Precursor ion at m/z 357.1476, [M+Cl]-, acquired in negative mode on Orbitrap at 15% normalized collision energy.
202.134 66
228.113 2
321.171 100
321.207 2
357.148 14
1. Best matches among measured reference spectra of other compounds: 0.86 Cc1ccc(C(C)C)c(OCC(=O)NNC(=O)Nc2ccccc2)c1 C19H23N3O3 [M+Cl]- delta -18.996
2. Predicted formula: C19H22N4O
3. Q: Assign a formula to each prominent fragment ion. 321.171 C19H21N4O-, 202.134 C12H16N3-
4. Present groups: urea; benzene ring; imidazole
5. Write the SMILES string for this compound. CCC(C)C(NC(=O)Nc1ccccc1)c1nc2ccccc2[nH]1
